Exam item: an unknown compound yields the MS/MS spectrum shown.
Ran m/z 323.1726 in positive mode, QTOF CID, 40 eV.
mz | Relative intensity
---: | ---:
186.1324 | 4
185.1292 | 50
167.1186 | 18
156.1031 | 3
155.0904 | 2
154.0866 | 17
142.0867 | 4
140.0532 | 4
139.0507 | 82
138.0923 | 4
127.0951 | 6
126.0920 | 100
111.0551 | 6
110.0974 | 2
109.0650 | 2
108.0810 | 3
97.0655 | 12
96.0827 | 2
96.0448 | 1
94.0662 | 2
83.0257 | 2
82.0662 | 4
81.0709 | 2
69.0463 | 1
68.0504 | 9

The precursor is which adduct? [M+H]+. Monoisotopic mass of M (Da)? 322.1641. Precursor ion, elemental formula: C15H23N4O4+. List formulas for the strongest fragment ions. 185.1292 C9H17N2O2+, 167.1186 C9H15N2O+, 154.0866 C8H12NO2+, 139.0507 C6H7N2O2+, 126.0920 C7H12NO+, 111.0551 C5H7N2O+, 97.0655 C6H9O+, 68.0504 C4H6N+. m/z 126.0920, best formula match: C7H12NO+. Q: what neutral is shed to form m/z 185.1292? C6H6N2O2. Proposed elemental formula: C15H22N4O4. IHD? 7. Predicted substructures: amide; pyrrolidine. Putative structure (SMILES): CNC(=O)C12CCOCC1CN(C(=O)CCc1nc(C)no1)C2.
